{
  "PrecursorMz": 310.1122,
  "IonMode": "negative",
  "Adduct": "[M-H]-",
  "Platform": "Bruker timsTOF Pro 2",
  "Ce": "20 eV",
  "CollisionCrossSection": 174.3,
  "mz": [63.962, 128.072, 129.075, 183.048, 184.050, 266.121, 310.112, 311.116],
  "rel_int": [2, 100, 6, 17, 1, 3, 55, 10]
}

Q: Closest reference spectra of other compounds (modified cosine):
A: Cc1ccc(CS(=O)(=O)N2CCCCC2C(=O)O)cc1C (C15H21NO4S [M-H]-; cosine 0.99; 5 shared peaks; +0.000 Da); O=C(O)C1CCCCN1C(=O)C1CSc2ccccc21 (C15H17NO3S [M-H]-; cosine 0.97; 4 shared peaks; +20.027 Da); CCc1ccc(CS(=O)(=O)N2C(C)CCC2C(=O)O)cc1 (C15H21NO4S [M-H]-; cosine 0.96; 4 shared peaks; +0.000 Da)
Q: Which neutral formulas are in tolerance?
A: C15H21NO4S (+1.1 ppm), C9H22N5O3PS (+4.4 ppm), C7H17F4N5O4 (-7.0 ppm), C15H22ClN3S (-9.1 ppm); 36 CHNOPSFCl formulas within 10 ppm
Q: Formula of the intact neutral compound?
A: C15H21NO4S
Q: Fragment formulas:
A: 266.121 C14H20NO2S-; 183.048 C9H11O2S-; 128.072 C6H10NO2-
Q: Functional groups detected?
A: carboxylic acid, sulfonamide, benzene ring, piperidine
Q: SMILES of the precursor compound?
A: C1(C(=O)O)CCCCN1S(=O)(=O)Cc1ccc(CC)cc1
Q: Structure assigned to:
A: (2S)-1-[(4-ethylphenyl)methanesulfonyl]piperidine-2-carboxylic acid
